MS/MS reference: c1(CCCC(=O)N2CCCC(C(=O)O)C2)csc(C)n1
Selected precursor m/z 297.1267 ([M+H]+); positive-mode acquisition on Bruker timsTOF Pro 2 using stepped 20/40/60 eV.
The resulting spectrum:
168.0485	100	C8H10NOS+
140.0537	79	C7H10NS+
297.1271	42	C14H21N2O3S+
112.0224	28	C5H6NS+
70.9954	7
99.0270	6
84.0811	6	C5H10N+
170.0457	6
130.0869	5	C6H12NO2+
142.0495	4	C6H8NO3+
112.0765	3	C6H10NO+
65.0392	2	C5H5+
CCS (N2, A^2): 165.1
